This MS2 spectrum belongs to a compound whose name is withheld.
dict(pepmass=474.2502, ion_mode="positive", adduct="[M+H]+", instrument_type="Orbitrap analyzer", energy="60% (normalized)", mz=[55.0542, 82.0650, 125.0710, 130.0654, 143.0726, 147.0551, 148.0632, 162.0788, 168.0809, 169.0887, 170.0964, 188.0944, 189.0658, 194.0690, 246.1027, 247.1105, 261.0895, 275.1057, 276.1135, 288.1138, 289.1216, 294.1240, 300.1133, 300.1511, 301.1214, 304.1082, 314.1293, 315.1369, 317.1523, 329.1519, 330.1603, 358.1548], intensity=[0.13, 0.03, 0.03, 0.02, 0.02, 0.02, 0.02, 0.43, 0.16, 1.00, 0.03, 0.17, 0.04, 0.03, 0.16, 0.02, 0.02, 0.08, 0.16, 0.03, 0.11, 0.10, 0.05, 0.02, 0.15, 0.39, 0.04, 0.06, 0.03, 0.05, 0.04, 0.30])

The [M+H]+ assignment implies a neutral mass of 474.2502 - 1.0073 = 473.2429 Da.
Candidates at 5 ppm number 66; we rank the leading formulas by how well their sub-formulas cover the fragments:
C27H31N5O3 +0.5 ppm, 100%
C22H32ClN9O +2.3 ppm, 85%
C21H32N9O2P +2.7 ppm, 84%
Final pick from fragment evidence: C27H31N5O3, at +0.5 ppm, RDBE 15.
Working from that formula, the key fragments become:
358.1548 C22H20N3O2+, loss of C5H12N2O
304.1082 C18H14N3O2+, loss of C9H18N2O
300.1133 C19H14N3O+, loss of C8H18N2O2
276.1135 C17H14N3O+, loss of C10H18N2O2
246.1027 C16H12N3+, loss of C11H20N2O3
169.0887 C12H11N+, loss of C15H21N4O3
168.0809 C12H10N+, loss of C15H22N4O3
162.0788 C9H10N2O+, loss of C18H22N3O2
55.0542 C4H7+, loss of C23H25N5O3
Portions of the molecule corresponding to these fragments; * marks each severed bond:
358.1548 *C(=O)c1cc(OC)c2c(c1)nc(-c1cc3ccccc3n1CC1CC1)n2C
304.1082 *C(=O)c1cc(OC)c2c(c1)nc(-c1cc3ccccc3n1*)n2C
276.1135 *c1cc(OC)c2c(c1)nc(-c1cc3ccccc3n1*)n2C
169.0887 *c1cc2ccccc2n1CC1CC1
These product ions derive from COc1cc(C(=O)N2CCC(O)C(N)C2)cc2nc(-c3cc4ccccc4n3CC3CC3)n(C)c12, molecular formula C27H31N5O3.
